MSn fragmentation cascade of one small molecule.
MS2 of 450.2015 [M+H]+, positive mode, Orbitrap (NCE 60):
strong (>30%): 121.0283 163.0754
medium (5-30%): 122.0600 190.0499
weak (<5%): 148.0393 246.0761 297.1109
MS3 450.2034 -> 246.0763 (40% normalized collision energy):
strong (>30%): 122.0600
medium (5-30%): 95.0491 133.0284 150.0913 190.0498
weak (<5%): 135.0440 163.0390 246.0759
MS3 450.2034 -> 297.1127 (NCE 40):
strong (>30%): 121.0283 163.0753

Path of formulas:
C25H28N3O5+ -(C12H16N2O)-> C13H12NO4+
C25H28N3O5+ -(C7H11N3O)-> C18H17O4+
Formula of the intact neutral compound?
C25H27N3O5
Tentative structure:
CCCOc1ccc(C(O)=C2C(=O)C(=O)N(CCCn3ccnc3)C2c2ccc(C)o2)cc1
